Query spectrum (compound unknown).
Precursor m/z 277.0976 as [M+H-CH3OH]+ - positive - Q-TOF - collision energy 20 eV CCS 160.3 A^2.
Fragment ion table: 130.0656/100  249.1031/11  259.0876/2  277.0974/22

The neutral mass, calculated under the [M+H-CH3OH]+ assumption, is 277.0976 + 31.0189 = 308.1165 Da.
The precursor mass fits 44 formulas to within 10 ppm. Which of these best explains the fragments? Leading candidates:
C9H18FN6O3P +1.1 ppm, 100%
C18H16N2O3 +1.4 ppm, 100%
C8H14F2N8O3 +2.7 ppm, 100%
Candidate C18H16N2O3 preferred (+1.4 ppm, RDBE 12); candidates such as C8H14F2N8O3 achieve the same coverage only with more heteroatom kinds.
Consistent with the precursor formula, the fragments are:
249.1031 C16H13N2O+, loss of carbon monoxide (CO)
130.0656 C9H8N+, loss of C8H5NO2; indolylmethyl (quinolinium)
All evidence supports C18H16N2O3 with the connectivity O=C(OC)c1ccccc1NC(=O)Cc1c[nH]c2ccccc12.
What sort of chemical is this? Benzenoids / Benzene and substituted derivatives
